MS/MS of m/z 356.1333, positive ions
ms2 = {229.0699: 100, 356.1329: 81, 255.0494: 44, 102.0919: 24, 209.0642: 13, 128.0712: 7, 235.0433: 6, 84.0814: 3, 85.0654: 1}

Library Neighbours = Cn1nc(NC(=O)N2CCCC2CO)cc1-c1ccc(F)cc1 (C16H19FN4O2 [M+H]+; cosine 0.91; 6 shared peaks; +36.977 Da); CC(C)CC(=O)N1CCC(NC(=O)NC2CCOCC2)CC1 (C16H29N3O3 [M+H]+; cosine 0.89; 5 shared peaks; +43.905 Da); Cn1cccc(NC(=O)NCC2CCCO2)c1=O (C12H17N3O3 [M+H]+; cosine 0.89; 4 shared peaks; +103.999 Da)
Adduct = [M+H]+
Candidate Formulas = C15H16F3N5O2 (+1.2 ppm), C10H17ClF3N9 (+3.6 ppm), C17H19F2NO5 (+8.2 ppm), C12H20F3N5O2S (-8.3 ppm); 73 CHNOPSFCl formulas within 10 ppm
Formula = C15H16F3N5O2
Precursor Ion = C15H17F3N5O2+
Fragments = 255.0494 C10H6F3N4O+; 229.0699 C9H8F3N4+; 128.0712 C6H10NO2+; 102.0919 C5H12NO+
Groups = alcohol; urea; pyridine; pyrrolidine; pyrazole; trifluoromethyl
Smiles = O=C(Nc1ccn(-c2ncccc2C(F)(F)F)n1)N1CCCC1CO
Instrument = Bruker timsTOF Pro 2
Collision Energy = 20 eV
Ccs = 175.5
